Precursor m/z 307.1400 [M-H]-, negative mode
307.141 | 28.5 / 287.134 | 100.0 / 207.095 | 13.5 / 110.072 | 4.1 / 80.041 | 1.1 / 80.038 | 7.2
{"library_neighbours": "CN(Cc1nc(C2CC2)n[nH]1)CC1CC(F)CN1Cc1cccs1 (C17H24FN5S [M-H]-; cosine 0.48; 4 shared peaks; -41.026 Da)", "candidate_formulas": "C13H24O8 (+0.5 ppm), C15H21FN4S (+0.6 ppm), C17H22ClFN2 (+5.6 ppm); 27 CHNOPSFCl formulas within 10 ppm", "formula": "C15H21FN4S", "fragments": "287.134 C15H19N4S-; 207.095 C11H15N2S-; 110.072 C5H8N3-; 80.038 C4H4N2-", "neutral_losses": "FH (hydrogen fluoride) to 287.134", "smiles": "CN(Cc1ncc[nH]1)CC1CC(F)CN1Cc1cccs1", "instrument": "Bruker timsTOF Pro 2", "collision_energy": "20 eV", "ccs": "172.1"}
